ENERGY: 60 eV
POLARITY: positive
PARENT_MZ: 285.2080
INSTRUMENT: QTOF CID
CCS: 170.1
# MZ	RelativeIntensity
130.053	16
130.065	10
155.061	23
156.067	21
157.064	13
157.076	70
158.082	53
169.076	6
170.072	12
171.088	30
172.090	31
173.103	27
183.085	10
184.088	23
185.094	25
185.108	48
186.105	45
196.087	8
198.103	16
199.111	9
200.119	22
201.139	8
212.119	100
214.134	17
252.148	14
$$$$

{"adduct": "[M+H]+", "formula": "C17H24N4", "smiles": "CC1CN(c2ncnc3ccc(C(C)C)cc23)CC(C)N1"}
